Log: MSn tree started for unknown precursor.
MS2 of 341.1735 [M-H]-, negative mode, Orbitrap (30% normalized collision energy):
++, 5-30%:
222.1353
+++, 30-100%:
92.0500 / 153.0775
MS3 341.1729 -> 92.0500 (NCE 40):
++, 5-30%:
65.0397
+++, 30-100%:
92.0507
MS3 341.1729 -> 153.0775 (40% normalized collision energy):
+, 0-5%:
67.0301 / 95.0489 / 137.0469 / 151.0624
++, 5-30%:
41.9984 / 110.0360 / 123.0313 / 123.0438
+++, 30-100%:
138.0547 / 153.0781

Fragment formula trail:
C17H21N6O2- -(C11H15N5O2)-> C6H6N-
{"formula": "C17H22N6O2", "smiles": "CN(C)c1nc(N2CCOCC2)ncc1NC(=O)Nc1ccccc1"}
